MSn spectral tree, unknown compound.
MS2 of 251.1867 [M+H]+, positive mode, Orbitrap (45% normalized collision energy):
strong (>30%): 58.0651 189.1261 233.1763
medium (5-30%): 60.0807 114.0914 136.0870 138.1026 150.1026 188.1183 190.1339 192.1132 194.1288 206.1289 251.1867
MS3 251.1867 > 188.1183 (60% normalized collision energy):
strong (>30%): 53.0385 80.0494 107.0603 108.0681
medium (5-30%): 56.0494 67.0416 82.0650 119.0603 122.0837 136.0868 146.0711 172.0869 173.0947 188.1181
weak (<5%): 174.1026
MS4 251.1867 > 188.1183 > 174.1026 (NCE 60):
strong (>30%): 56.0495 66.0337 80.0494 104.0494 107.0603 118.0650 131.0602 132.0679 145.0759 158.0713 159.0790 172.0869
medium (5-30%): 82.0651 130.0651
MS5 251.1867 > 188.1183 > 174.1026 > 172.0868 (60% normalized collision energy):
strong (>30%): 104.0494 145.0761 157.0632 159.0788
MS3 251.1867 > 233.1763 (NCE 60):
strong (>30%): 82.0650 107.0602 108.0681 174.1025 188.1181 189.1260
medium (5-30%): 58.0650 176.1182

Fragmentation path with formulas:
C13H23N4O+ -(C2H9NO)-> C11H14N3+ -(CH2)-> C10H12N3+ -(H2)-> C10H10N3+
C13H23N4O+ -(H2O)-> C13H21N4+
{"formula": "C13H22N4O", "smiles": "CCc1cc(N2CCC(O)(CN(C)C)C2)ncn1"}
